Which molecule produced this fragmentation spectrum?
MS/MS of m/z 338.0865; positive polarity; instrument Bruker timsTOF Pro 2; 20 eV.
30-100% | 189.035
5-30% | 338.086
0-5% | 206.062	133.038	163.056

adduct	[M+H]+
formula	C16H16FNO4S
smiles	c1cc(F)ccc1-c1ccc(C(=O)NC2(C)CCS(=O)(=O)C2)o1
